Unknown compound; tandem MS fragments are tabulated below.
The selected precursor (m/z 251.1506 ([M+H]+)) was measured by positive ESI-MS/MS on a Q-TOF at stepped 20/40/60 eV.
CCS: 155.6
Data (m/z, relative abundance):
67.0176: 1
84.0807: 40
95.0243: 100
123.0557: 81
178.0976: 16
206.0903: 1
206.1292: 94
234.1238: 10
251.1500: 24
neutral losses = CH3NO (formamide (or NH3 + CO)) to 206.1292
formula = C12H18N4O2
smiles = CCn1nccc1C(=O)N1CCCCC1C(N)=O
